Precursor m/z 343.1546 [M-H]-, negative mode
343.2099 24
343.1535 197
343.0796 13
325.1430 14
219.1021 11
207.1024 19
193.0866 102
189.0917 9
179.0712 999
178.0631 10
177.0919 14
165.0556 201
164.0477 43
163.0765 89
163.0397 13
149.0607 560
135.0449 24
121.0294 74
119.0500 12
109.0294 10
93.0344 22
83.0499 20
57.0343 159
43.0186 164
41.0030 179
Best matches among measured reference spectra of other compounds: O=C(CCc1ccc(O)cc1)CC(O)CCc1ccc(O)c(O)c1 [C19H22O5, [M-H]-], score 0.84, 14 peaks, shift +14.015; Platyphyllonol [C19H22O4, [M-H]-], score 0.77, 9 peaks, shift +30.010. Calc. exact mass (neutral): 344.1624. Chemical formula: C20H24O5. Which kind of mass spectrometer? Orbitrap ID-X. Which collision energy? NCE 20/30/60 merged.
